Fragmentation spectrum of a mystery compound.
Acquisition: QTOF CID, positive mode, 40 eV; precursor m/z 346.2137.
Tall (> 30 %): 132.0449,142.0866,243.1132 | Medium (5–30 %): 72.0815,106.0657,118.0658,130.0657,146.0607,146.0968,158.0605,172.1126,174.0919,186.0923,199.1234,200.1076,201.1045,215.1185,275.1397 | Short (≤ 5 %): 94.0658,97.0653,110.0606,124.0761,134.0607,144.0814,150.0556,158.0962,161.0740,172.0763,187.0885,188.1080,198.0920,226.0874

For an [M+H]+ ion, the uncharged species has mass 346.2137 - 1.0073 = 345.2064 Da.
Within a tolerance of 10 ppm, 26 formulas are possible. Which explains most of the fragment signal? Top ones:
C19H27N3O3 +3.4 ppm, 96%
C13H28N7O2P +6.4 ppm, 53%
C12H24FN9O2 +7.9 ppm, 66%
C24H27NO -8.2 ppm, 53%
The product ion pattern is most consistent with C19H27N3O3 (mass error +3.4 ppm, RDBE 8).
Formulas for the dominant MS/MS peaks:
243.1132 C14H15N2O2+, loss of C5H13NO
215.1185 C13H15N2O+, loss of C6H13NO2
142.0866 C7H12NO2+, loss of C12H16N2O
132.0449 C8H6NO+, loss of C11H22N2O2
106.0657 C7H8N+, loss of C12H20N2O3
Explained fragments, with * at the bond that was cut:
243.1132 *Cc1ccccc1NC(=O)C1CCCN(C(*)=O)C1
142.0866 *C1CCCN(C(=O)OC)C1
132.0449 *Cc1ccccc1NC(*)=O
106.0657 *Cc1ccccc1N*
Assigned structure COC(=O)N1CCCC(C(=O)Nc2ccccc2CN2CCCC2)C1; molecular formula C19H27N3O3.
